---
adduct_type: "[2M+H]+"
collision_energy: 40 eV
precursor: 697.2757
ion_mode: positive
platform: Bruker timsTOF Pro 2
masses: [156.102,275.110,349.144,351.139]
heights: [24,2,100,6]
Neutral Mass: 348.1353
Formula: C17H21ClN4O2
Name: ethyl (2R)-1-{[5-(4-chlorophenyl)-4-methyl-4H-1,2,4-triazol-3-yl]methyl}pyrrolidine-2-carboxylate
Smiles: CCOC(=O)C1CCCN1Cc1nnc(-c2ccc(Cl)cc2)n1C
